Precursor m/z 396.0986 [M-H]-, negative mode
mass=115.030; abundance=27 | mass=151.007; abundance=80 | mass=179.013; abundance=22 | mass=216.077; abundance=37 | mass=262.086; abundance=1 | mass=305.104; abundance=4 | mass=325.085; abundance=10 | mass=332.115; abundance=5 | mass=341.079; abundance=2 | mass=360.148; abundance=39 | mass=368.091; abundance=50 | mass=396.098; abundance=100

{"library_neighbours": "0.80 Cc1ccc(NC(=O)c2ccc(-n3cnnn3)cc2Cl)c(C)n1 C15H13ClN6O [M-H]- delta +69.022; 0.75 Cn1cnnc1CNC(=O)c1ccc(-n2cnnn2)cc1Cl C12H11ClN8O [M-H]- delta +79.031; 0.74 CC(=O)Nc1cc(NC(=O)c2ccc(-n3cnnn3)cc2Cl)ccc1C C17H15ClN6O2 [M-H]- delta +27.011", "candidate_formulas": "C18H16ClN7O2 (+1.2 ppm), C12H26ClF2N3O3S2 (-3.4 ppm), C10H19F4N5O5S (+4.0 ppm); 165 CHNOPSFCl formulas within 10 ppm", "formula": "C18H16ClN7O2", "fragments": "368.091 C18H15ClN5O2-; 332.115 C18H14N5O2-; 216.077 C11H10N3O2-; 179.013 C7H4ClN4-", "rdbe": "14", "smiles": "Cc1c(NC(=O)c2ccc(-n3cnnn3)cc2Cl)cccc1N1CCNC1=O", "instrument": "Bruker timsTOF Pro 2", "collision_energy": "20 eV", "ccs": "214.8"}
